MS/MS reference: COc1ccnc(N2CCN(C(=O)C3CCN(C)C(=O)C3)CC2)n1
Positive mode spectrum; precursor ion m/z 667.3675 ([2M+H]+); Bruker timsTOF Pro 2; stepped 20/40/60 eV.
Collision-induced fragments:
{"x": [334.188,140.072,112.077], "I": [999,132,25]}
CCS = 253.0
